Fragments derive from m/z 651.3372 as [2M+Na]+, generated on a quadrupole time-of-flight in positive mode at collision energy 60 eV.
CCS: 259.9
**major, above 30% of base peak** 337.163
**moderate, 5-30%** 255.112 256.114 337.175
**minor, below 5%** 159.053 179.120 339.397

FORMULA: C17H22N4O2
FRAGMENTS: 337.163 C17H22N4NaO2+, 179.120 C10H15N2O+, 159.053 C7H8N2NaO+
GROUPS: amide, pyridine, imidazole
SMILES: Cc1cccc(C(=O)NC(c2nccn2C)C2CCOCC2)n1
